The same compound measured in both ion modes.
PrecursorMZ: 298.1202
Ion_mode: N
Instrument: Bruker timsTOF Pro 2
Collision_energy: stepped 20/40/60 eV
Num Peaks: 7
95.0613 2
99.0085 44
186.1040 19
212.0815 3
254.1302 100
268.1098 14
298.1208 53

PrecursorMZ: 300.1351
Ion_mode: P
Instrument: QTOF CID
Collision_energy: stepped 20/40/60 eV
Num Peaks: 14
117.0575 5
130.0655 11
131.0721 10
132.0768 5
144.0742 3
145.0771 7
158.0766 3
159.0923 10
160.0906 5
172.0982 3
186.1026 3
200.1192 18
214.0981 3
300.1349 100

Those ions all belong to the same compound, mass 299.1275 from 298.1202 as [M-H]-, 299.1278 from 300.1351 as [M+H]+.
Question: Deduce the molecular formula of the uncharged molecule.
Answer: C16H17N3O3
Question: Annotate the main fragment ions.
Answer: from the [M-H]- precursor, 268.1098 C15H14N3O2-; 254.1302 C15H16N3O-; 186.1040 C11H12N3-; 99.0085 C4H3O3-
Question: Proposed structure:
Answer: Cc1cc(C)n(-c2cccc(N3CC(C(=O)O)CC3=O)c2)n1
